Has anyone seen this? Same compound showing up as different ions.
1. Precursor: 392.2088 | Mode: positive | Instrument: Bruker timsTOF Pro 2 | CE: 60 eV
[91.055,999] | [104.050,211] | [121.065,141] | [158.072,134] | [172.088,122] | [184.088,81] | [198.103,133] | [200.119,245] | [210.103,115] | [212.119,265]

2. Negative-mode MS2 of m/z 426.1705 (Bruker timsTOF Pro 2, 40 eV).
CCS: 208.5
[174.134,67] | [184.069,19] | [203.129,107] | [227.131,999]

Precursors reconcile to 391.2015 from 392.2088 as [M+H]+; 391.2011 from 426.1705 as [M+Cl]-.
Determine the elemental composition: C22H25N5O2
Interpreted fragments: from the [M+H]+ precursor, 212.119 C13H14N3+; 200.119 C12H14N3+; 121.065 C8H9O+; 104.050 C7H6N+; 91.055 C7H7+
Compound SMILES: COc1ccccc1CNC(=O)N1CCCC(c2n[nH]c(-c3ccccc3)n2)C1
